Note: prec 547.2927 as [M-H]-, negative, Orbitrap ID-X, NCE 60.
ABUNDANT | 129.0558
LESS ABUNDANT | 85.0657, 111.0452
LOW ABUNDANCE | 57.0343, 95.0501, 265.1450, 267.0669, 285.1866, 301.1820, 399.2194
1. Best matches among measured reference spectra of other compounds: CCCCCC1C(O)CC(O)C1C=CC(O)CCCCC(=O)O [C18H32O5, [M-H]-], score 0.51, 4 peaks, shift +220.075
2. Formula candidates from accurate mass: C26H46ClF5N2S (+1.7 ppm), C30H44O9 (+2.6 ppm), C18H45ClN10O5S (+2.9 ppm), C17H45N10O6PS (+3.3 ppm), C35H40N4S (+4.8 ppm); 126 CHNOPSFCl formulas within 5 ppm
3. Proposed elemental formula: C30H44O9
4. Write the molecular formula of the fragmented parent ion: C30H43O9-
5. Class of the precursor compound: Lipids and lipid-like molecules / Prenol lipids
6. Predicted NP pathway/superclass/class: Terpenoids > Triterpenoids > Lanostane, Tirucallane and Euphane triterpenoids
7. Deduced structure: C(C(=O)CC(C)(O)C1CC(=O)C2(C)C3=C(C(=O)C(O)C12C)C1(C)CCC(O)C(C)(C)C1CC3O)C(C)C(=O)O
8. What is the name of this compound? 20-Hydroxylganoderic acid G
9. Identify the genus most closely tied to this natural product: Ganoderma
